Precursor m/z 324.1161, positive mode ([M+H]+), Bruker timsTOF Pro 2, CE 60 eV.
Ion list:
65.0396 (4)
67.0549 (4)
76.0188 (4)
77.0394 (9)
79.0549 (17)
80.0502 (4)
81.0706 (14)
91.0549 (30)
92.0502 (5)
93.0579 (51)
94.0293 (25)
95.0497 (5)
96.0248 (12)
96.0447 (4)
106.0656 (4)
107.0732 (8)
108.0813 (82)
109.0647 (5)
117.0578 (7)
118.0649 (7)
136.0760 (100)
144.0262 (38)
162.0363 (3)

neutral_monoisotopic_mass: 323.1081. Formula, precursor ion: C15H16F2N3O3+. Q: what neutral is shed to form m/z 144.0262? C9H12N2O2. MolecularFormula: C15H15F2N3O3. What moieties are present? amide; pyridine. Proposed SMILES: Cc1c[nH]c(CNC(=O)c2ccc(OC(F)F)cn2)c(C)c1=O.
